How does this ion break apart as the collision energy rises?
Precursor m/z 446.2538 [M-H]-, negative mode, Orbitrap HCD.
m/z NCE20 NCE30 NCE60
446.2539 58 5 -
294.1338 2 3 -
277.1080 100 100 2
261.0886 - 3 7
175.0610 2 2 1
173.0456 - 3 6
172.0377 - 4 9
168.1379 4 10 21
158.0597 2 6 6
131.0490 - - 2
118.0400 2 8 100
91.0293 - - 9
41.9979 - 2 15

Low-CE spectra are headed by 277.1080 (C16H13N4O-); high-CE spectra are headed by 118.0400 (C6H4N3-).
1. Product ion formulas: 277.1080 C16H13N4O-, 118.0400 C6H4N3-, 41.9979 CNO-
2. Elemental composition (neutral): C26H33N5O2
3. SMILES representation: CC(C)C1CCC(C(=O)NC(Cc2ccccc2)C(=O)NCc2nnc3ccccn23)CC1
